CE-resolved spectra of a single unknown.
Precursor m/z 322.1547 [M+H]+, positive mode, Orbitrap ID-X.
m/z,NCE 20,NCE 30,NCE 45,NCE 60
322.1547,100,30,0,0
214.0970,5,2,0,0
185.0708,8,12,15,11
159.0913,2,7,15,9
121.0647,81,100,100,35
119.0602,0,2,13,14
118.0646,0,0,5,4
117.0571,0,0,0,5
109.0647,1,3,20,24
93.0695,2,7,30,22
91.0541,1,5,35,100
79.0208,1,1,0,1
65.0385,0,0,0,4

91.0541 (C7H7+) becomes the base peak at high energy, while 322.1547 (C19H20N3O2+) holds that role at low energy.
1. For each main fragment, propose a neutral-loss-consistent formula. 185.0708 C11H9N2O+; 159.0913 C10H11N2+; 121.0647 C8H9O+; 109.0647 C7H9O+; 93.0695 C7H9+; 91.0541 C7H7+
2. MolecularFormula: C19H19N3O2
3. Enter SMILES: COc1ccccc1CNC(=O)c1cc(C)nn1-c1ccccc1
